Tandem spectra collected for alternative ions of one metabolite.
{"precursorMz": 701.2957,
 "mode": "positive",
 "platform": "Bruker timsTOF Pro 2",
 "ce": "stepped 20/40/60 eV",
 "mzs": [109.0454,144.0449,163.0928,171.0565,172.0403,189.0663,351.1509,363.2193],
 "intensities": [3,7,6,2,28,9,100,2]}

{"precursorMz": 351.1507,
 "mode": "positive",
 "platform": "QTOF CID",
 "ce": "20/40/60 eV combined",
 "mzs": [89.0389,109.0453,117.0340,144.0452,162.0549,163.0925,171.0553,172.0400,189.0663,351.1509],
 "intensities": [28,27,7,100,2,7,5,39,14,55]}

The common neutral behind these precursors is 350.1442 from 701.2957 as [2M+H]+, 350.1434 from 351.1507 as [M+H]+.
Assigned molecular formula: C21H19FN2O2
Main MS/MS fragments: from the [M+H]+ precursor, 189.0663 C10H9N2O2+; 172.0400 C10H6NO2+; 163.0925 C11H12F+; 109.0453 C7H6F+; 89.0389 C7H5+
Give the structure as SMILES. O=C(NC1CCC(c2ccc(F)cc2)C1)c1cc2ccccc2c(=O)[nH]1
